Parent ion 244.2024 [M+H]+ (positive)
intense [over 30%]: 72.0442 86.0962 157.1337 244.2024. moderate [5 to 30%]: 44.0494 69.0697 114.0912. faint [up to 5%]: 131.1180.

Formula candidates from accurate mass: C12H25N3O2 (+1.8 ppm). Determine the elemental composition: C12H25N3O2. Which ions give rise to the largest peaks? 157.1337 C8H17N2O+, 114.0912 C6H12NO+, 86.0962 C5H12N+, 72.0442 C3H6NO+, 69.0697 C5H9+. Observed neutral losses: C4H9NO (morpholine) to 157.1337. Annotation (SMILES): CCC(C)C(N)C(=O)NCCN1CCOCC1. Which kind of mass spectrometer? Orbitrap ID-X. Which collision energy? stepped or merged NCE 20/30/45/60.
